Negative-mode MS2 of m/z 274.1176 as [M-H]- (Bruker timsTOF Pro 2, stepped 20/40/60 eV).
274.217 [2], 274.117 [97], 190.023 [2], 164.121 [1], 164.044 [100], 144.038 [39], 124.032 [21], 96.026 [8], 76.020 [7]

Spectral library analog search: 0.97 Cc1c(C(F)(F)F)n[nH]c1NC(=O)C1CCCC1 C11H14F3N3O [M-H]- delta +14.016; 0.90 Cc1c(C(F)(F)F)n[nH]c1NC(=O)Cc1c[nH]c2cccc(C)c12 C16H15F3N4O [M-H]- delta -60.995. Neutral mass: 275.1245. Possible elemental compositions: C12H16F3N3O (+1.2 ppm), C9H18ClN7O (-4.6 ppm), C10H21F3NO2P (-4.8 ppm), C12H19F2N3S (-6.9 ppm), C9H17N5O5 (+6.9 ppm); 16 CHNOPSFCl formulas within 10 ppm. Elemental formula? C12H16F3N3O. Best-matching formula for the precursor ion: C12H15F3N3O-. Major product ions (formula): 164.044 C5H5F3N3-, 144.038 C5H4F2N3-, 124.032 C5H3FN3-. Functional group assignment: amide; pyrazole; trifluoromethyl. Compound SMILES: Cc1c(C(F)(F)F)n[nH]c1NC(=O)CC(C)C1CC1.
